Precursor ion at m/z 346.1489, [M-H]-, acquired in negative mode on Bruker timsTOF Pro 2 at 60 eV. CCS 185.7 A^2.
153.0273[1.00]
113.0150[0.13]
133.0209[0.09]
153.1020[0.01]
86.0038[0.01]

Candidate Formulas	C17H19F2N5O (+1.2 ppm), C9H26FN7O2S2 (-3.4 ppm), C16H24ClF2N3O (-4.1 ppm), C12H22FN7O2S (+6.3 ppm), C13H25ClF3N3O2 (-7.4 ppm); 51 CHNOPSFCl formulas within 10 ppm
Formula	C17H19F2N5O
Fragments	153.0273 C7H3F2N2-, 133.0209 C7H2FN2-, 113.0150 C7HN2-
Groups	amide, benzene ring, imidazole, pyrazole, aryl fluoride
Smiles	CCn1cc(NC(=O)C(C(C)C)n2cnc3cc(F)c(F)cc32)cn1
